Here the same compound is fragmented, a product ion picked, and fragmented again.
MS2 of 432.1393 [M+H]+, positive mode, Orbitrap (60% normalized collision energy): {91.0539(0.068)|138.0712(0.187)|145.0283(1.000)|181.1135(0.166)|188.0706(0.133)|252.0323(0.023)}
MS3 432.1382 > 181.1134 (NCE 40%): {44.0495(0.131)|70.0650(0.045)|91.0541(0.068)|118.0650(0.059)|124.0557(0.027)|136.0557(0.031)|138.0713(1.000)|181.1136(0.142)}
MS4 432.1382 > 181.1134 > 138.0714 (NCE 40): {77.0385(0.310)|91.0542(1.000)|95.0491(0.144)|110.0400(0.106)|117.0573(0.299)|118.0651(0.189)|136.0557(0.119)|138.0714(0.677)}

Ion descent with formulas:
C21H23FN3O4S+ -(C11H9NO4S)-> C10H14FN2+ -(C2H5N)-> C8H9FN+
Formula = C21H22FN3O4S
Smiles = O=C(NCCS(=O)(=O)N1CCN(c2ccccc2F)CC1)c1cc2ccccc2o1
